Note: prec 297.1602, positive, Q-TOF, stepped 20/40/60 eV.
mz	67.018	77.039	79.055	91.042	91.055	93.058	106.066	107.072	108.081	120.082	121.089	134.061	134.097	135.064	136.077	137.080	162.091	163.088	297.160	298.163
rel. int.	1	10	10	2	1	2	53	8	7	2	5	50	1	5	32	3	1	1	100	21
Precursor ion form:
[M+H]+
Neutral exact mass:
296.1525
Give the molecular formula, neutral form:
C18H20N2O2
Are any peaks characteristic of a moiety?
77.039 = phenyl
What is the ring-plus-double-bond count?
10
What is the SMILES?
Cc1ccc(C(=O)N2CCOCC2c2ccccc2)c(C)n1
